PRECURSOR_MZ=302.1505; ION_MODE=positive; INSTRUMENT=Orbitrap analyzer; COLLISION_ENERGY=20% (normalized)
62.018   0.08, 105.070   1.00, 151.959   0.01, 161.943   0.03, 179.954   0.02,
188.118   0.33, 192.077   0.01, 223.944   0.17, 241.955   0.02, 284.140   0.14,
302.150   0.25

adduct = [M+H]+
neutral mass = 301.1426
formula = C16H19N3O3
fragments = 284.140 C16H18N3O2+; 188.118 C11H14N3+; 105.070 C8H9+
smiles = Cc1ccccc1Cn1ccc(NC(=O)CCCC(=O)O)n1
